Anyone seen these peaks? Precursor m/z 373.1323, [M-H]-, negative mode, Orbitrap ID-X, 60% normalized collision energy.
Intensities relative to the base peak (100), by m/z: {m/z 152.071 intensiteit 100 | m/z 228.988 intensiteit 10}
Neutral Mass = 374.1397
Formula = C20H23ClN2O3
Fragments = 152.071 C8H10NO2-
Smiles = CC(C(=O)NC1CCc2cc(Cl)ccc21)N1C(=O)C2CCCCC2C1=O
